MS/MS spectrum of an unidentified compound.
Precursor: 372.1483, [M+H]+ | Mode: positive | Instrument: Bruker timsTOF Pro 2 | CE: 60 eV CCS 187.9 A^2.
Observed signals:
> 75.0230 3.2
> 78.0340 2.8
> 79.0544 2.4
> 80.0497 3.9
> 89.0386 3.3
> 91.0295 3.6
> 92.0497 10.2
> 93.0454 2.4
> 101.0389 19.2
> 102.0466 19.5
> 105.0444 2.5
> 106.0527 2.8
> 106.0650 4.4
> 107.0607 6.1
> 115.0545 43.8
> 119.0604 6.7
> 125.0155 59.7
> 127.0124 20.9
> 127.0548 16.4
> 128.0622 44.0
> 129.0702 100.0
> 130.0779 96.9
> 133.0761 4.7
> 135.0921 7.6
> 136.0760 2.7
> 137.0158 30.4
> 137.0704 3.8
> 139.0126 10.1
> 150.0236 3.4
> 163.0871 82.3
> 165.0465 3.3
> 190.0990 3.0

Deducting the [M+H]+ adduct from the precursor gives 372.1483 - 1.0073 = 371.1410 Da.
Elemental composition C20H22ClN3O2 (+2.6 ppm, RDBE 11), picked from 78 formulas within 10 ppm.
With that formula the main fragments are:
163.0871 C9H11N2O+, loss of C11H12ClNO
137.0158 C8H6Cl+, loss of C12H17N3O2
130.0779 C10H10+, loss of C10H13ClN3O2
129.0702 C10H9+, loss of C10H14ClN3O2
128.0622 C10H8+, loss of C10H15ClN3O2
125.0155 C7H6Cl+, loss of C13H17N3O2; chlorobenzyl
115.0545 C9H7+, loss of C11H16ClN3O2
In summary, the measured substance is O=C(NCC1(c2ccccc2Cl)CC1)c1cc(N2CCOCC2)ccn1, of composition C20H22ClN3O2.
